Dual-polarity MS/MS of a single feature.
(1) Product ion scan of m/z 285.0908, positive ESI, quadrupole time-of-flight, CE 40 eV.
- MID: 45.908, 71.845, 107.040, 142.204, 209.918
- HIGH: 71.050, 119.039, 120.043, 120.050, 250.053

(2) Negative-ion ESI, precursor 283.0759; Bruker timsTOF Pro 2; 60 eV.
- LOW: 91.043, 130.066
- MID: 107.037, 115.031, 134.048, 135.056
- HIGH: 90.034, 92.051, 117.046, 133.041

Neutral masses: 284.0835 from 285.0908 as [M+H]+; 284.0832 from 283.0759 as [M-H]-.
Formula	C12H16N2O4S
Fragments	from the [M+H]+ precursor, 250.053 C12H12NO3S+; 120.050 C4H10NOS+; 120.043 C7H6NO+; 119.039 C4H9NOS+; 71.050 C4H7O+
Smiles	NC(=O)c1ccc(NS(=O)(=O)CC2CCCO2)cc1
